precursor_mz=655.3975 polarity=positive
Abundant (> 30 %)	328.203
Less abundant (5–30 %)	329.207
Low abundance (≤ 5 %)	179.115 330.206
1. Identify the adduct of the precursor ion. [2M+H]+
2. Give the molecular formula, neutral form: C19H25N3O2
3. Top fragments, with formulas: 328.203 C19H26N3O2+
4. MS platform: Bruker timsTOF Pro 2
5. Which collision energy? 40 eV
6. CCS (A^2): 254.6
